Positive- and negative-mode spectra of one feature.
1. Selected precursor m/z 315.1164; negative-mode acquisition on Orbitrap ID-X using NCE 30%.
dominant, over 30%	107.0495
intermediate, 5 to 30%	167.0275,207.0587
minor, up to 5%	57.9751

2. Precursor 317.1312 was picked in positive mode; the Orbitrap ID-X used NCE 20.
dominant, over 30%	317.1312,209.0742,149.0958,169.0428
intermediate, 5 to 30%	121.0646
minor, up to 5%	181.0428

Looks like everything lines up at 316.1237 from 315.1164 as [M-H]-, 316.1239 from 317.1312 as [M+H]+ neutral.
{"formula": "C17H20N2O2S", "fragments": "from the [M+H]+ precursor, 209.0742 C10H13N2OS+, 169.0428 C7H9N2OS+, 149.0958 C10H13O+, 121.0646 C8H9O+", "smiles": "Cc1ccc(OCCCSc2nc(=O)c3c([nH]2)CCC3)cc1"}
